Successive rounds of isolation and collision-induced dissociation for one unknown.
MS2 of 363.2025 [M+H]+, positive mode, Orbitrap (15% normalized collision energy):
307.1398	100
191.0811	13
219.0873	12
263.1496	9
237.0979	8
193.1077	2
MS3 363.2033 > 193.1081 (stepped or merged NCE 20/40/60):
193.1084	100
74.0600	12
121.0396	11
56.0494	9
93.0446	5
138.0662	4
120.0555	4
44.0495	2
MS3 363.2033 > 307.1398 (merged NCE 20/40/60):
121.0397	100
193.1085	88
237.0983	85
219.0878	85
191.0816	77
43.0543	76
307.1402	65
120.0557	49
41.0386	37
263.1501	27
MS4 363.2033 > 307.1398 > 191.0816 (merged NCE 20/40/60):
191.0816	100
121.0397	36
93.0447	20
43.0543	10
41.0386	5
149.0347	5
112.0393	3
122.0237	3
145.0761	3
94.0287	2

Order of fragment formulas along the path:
C18H27N4O4+ -(C9H14O3)-> C9H13N4O+
C18H27N4O4+ -(C4H8)-> C14H19N4O4+ -(C4H8N2O2)-> C10H11N2O2+
Q: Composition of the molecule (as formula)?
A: C18H26N4O4
Q: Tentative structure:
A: CC(C)C(=O)Nc1ncccc1C(=O)NC1CN(C(=O)OC(C)(C)C)C1
